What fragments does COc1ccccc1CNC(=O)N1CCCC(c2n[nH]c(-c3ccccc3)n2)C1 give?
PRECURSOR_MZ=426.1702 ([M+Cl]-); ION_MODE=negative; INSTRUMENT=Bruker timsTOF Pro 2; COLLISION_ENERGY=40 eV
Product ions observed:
strong (>30%): 227.131 [C13H15N4-]
medium (5-30%): 174.134 203.129
